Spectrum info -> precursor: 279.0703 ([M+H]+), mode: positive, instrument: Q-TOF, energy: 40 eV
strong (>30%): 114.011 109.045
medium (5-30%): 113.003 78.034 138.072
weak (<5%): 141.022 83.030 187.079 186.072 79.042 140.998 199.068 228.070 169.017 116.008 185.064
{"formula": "C14H12ClFN2O", "smiles": "CN(Cc1cccc(F)c1)C(=O)c1ccncc1Cl"}
